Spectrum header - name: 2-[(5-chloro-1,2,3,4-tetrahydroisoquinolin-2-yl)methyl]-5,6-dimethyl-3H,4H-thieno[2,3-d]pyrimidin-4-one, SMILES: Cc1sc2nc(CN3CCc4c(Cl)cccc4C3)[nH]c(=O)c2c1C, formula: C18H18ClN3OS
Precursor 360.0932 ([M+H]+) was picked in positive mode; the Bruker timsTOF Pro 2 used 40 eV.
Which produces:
<mz>151.0321 166.0330 180.0582 193.0437 360.0964</mz>
<relInt>0.06 0.37 1.00 0.69 0.02</relInt>
<label>"C7H7N2S+" "" "C10H11ClN+" "C9H9N2OS+" "C18H19ClN3OS+"</label>
